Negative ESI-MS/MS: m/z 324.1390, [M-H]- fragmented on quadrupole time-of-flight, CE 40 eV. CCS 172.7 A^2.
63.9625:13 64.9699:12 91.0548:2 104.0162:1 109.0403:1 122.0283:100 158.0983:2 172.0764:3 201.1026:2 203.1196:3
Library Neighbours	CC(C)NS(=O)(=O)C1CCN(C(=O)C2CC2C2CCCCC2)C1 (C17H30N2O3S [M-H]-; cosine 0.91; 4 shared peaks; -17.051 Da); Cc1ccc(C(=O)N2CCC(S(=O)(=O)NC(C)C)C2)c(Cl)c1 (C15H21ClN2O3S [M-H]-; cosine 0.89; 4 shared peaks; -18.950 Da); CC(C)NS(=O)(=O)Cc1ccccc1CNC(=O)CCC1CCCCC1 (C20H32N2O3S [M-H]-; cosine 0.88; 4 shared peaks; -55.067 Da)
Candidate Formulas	C15H23N3O3S (+0.8 ppm), C13H25F2N3S2 (+1.5 ppm), C16H24NO4P (+6.1 ppm), C11H23N3O8 (-6.9 ppm), C12H27N3O3S2 (-9.6 ppm); 36 CHNOPSFCl formulas within 10 ppm
Formula	C15H23N3O3S
Fragments	203.1196 C12H15N2O-; 122.0283 C3H8NO2S-; 64.9699 HO2S-; 63.9625 O2S-
Smiles	CC(C)NS(=O)(=O)N1CCCNC(=O)C1Cc1ccccc1
